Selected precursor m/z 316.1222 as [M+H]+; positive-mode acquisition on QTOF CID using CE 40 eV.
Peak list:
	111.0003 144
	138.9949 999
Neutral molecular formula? C17H18ClN3O
What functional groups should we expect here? amide, benzene ring, pyridine, piperidine, aryl chloride
Please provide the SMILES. O=C(c1ccc(Cl)cc1)N1CCC(Nc2cccnc2)CC1
Substance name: N-[1-(4-chlorobenzoyl)piperidin-4-yl]pyridin-3-amine
